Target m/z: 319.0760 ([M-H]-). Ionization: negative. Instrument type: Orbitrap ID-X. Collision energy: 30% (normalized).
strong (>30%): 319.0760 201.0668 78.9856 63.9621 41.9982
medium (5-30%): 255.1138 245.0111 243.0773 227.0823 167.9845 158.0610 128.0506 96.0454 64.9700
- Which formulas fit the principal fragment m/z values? 255.1138 C15H15N2O2-; 201.0668 C11H9N2O2-; 78.9856 CH3O2S-; 63.9621 O2S-; 41.9982 CNO-
- The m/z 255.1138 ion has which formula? C15H15N2O2-
- Which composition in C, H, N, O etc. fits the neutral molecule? C15H16N2O4S
- Rings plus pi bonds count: 9
- Groups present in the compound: amide, sulfone, methoxy, benzene ring, pyridine
- Structure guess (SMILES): COc1ccc2nccc(C(=O)NC3CCS(=O)(=O)C3)c2c1
